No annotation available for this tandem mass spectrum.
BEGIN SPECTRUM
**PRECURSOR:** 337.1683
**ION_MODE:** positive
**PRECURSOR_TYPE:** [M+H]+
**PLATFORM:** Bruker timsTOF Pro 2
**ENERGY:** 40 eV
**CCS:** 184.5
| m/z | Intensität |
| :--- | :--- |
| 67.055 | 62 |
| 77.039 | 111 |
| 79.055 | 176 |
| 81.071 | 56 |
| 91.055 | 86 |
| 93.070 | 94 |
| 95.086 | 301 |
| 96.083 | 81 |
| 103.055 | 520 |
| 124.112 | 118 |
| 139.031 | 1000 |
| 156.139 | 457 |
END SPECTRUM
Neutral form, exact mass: 336.1605. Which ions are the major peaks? 156.139 C9H18NO+, 139.031 C8H8Cl+, 124.112 C8H14N+, 103.055 C8H7+, 95.086 C7H11+, 93.070 C7H9+, 79.055 C6H7+, 77.039 C6H5+. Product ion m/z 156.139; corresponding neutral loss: C9H8ClNO. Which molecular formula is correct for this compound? C18H25ClN2O2. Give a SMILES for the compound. COCC1(C2CCC2)CN(C(=O)NC(C)c2cccc(Cl)c2)C1.
